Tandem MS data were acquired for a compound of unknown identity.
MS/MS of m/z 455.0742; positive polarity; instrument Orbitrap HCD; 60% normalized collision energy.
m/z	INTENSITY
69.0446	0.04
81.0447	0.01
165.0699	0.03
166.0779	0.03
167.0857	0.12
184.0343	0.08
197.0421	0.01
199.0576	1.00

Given [M+H]+, one obtains M = 455.0742 - 1.0073 = 454.0669 Da.
Taking C24H20Cl2N2OS from the 214 candidates at 5 ppm (-0.9 ppm error, RDBE 15).
Assign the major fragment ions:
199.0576 C13H11S+, loss of C11H10Cl2N2O
184.0343 C12H8S+, loss of C12H13Cl2N2O
69.0446 C3H5N2+, loss of C21H16Cl2OS
Substructure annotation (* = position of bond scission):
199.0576 *Cc1ccc(Sc2ccccc2)cc1
184.0343 *c1ccc(Sc2ccccc2)cc1
69.0446 *n1ccnc1
Chemical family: Thioethers / Aryl thioethers
The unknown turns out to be Fenticonazole; its formula is C24H20Cl2N2OS and its SMILES is Clc1ccc(C(Cn2ccnc2)OCc2ccc(Sc3ccccc3)cc2)c(Cl)c1.
